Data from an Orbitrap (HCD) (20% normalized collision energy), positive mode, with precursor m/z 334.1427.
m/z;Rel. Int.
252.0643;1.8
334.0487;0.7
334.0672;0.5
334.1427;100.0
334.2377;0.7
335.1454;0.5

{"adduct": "[M+H]+", "neutral_mass": "333.1356", "formula": "C16H20ClN5O", "groups": "methoxy, benzene ring, aryl chloride", "smiles": "COc1ccc(Cl)cc1-c1nc(N)nc(NC2CCCCC2)n1"}
